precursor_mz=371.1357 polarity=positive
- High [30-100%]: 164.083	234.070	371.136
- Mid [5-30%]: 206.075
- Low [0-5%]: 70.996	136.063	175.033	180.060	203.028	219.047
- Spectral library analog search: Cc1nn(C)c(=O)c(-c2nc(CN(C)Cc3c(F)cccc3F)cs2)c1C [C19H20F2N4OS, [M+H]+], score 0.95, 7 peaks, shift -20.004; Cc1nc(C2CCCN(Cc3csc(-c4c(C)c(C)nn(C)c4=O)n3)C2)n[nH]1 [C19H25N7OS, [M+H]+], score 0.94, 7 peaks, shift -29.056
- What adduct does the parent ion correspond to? [M+H]+
- Possible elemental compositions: C15H27FO5S2 (+0.1 ppm), C16H20F2N4O2S (+2.5 ppm), C10H23Cl2F3N6O (+5.9 ppm); 110 CHNOPSFCl formulas within 10 ppm
- What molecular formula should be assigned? C16H20F2N4O2S
- Annotated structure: C1COC(C(F)F)CN1Cc1csc(-c2c(C)c(C)nn(C)c2=O)n1
- Instrument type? Bruker timsTOF Pro 2
- Collision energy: stepped 20/40/60 eV
- Collision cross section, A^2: 181.0
